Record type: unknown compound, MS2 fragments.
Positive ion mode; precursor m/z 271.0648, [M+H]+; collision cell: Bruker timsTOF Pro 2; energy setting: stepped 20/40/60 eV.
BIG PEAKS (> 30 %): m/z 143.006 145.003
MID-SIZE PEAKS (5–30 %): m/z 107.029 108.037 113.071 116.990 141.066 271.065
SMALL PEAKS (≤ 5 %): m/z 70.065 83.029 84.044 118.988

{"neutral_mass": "270.0571", "precursor_ion": "C12H13ClFN2O2+", "formula": "C12H12ClFN2O2", "smiles": "CC1(C)NC(=O)N(Cc2ccc(Cl)c(F)c2)C1=O"}
